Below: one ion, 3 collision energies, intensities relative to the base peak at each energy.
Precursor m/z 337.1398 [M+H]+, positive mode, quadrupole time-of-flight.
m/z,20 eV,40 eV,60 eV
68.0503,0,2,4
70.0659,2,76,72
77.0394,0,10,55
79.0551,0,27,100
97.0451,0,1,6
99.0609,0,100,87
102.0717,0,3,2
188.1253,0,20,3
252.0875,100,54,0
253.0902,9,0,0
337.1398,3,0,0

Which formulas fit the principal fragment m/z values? 252.0875 C10H16F2NO2S+; 99.0609 C6H8F+; 70.0659 C4H8N+
What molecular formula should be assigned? C14H22F2N2O3S
Give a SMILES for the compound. O=C(NC1CC1)C1CCCN1S(=O)(=O)CC1CCCC1(F)F
So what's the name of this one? N-cyclopropyl-1-[(2,2-difluorocyclopentyl)methanesulfonyl]pyrrolidine-2-carboxamide
